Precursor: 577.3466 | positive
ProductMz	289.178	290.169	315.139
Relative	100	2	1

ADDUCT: [2M+H]+
NEUTRAL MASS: 288.1699
FORMULA: C14H20N6O
PRECURSOR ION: C28H41N12O2+
RDBE: 8
INSTRUMENT: Bruker timsTOF Pro 2
COLLISION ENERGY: 20 eV
CCS: 239.1
